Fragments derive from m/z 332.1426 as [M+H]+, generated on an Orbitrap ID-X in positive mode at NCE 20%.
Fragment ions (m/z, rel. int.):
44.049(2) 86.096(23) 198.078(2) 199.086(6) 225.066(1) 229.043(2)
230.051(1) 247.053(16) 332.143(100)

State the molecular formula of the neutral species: C17H21N3O2S. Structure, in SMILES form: CCCCN1CN(c2ccc(C)cc2)c2ncccc2S1(=O)=O. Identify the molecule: 2-BUTYL-4-(4-METHYLPHENYL)-3,4-DIHYDRO-2H-PYRIDO[2,3-E][1,2,4]THIADIAZINE 1,1-DIOXIDE.
